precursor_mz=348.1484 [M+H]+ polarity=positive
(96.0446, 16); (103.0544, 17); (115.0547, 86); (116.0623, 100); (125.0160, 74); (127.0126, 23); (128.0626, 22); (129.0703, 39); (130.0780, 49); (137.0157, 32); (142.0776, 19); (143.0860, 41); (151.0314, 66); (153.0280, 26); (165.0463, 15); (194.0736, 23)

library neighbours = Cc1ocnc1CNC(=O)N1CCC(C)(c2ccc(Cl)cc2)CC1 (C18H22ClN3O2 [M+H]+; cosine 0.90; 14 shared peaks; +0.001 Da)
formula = C18H22ClN3O2
fragments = 125.0160 C7H6Cl+, 116.0623 C9H8+, 115.0547 C9H7+
rdbe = 9
smiles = Cc1cc(CNC(=O)N2CCC(C)(c3ccc(Cl)cc3)CC2)on1
name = 4-(4-chlorophenyl)-4-methyl-N-[(3-methyl-1,2-oxazol-5-yl)methyl]piperidine-1-carboxamide
instrument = Bruker timsTOF Pro 2
collision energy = 60 eV
ccs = 183.7
